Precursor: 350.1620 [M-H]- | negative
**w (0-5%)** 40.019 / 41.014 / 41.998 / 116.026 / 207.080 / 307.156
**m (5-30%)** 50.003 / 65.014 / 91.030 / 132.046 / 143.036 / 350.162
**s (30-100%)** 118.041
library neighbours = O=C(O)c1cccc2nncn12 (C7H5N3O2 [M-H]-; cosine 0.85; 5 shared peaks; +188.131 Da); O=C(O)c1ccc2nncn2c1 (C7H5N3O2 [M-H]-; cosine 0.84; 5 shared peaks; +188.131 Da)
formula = C19H21N5O2
fragments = 143.036 C7H3N4-, 132.046 C8H6NO-, 118.041 C6H4N3-
smiles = Cc1cc(C(=O)NCC(C)C)ccc1NC(=O)c1ccc2[nH]ncc2n1
instrument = Orbitrap ID-X, MSn scans merged into one pseudo-MS2
collision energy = merged NCE 20/40/45/60
